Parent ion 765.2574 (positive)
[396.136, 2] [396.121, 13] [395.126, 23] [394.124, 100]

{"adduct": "[2M+Na]+", "formula": "C16H25N3O3S2", "instrument": "Bruker timsTOF Pro 2", "collision_energy": "20/40/60 eV combined", "ccs": "259.4"}
